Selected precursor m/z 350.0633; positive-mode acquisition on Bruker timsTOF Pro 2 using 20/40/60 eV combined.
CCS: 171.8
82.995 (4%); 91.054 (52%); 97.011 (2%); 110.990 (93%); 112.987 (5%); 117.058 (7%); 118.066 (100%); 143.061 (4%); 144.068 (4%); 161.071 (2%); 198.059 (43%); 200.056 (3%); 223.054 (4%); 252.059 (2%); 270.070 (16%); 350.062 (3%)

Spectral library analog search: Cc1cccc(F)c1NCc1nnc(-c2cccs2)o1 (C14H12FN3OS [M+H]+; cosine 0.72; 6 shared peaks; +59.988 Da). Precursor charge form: [M+H]+. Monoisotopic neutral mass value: 349.0555. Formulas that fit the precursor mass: C8H21ClN5O2PS2 (-0.7 ppm), C15H15N3O3S2 (+1.5 ppm), C13H17FNO5PS (+3.2 ppm), C12H19ClF3NOS2 (+3.3 ppm); 106 CHNOPSFCl formulas within 10 ppm. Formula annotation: C15H15N3O3S2. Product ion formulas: 198.059 C9H12NO2S+, 118.066 C8H8N+, 91.054 C7H7+. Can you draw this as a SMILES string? CS(=O)(=O)Cc1ccccc1NCc1noc(-c2cccs2)n1.
